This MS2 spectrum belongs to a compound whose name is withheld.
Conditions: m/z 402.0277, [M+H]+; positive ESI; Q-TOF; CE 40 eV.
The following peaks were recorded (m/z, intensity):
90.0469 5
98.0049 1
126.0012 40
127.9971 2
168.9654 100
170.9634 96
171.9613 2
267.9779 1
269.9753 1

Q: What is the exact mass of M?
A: 401.0197
Q: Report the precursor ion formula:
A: C18H17BrN3OS+
Q: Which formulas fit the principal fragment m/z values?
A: 168.9654 C7H6Br+; 126.0012 C5H4NOS+; 90.0469 C7H6+
Q: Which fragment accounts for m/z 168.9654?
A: C7H6Br+
Q: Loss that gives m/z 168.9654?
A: C11H11N3OS
Q: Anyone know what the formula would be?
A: C18H16BrN3OS
Q: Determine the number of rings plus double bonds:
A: 12
Q: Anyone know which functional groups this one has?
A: amide, benzene ring, pyridine, thiazole, aryl bromide
Q: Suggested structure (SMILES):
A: Cc1ncsc1C(=O)N(Cc1ccc(Br)cc1)Cc1ccccn1
